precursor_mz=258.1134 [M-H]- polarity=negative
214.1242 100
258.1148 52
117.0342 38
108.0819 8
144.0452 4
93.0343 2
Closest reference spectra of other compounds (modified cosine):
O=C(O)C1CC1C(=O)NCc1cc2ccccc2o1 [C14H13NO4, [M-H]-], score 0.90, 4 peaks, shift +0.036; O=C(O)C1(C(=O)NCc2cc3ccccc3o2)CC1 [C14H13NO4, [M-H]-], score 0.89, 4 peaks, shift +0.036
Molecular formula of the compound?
C15H17NO3
Connectivity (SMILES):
O=C(O)C1CCCN(Cc2cc3ccccc3o2)C1
Instrument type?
Bruker timsTOF Pro 2
CE:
20/40/60 eV combined
Collision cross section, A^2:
168.8
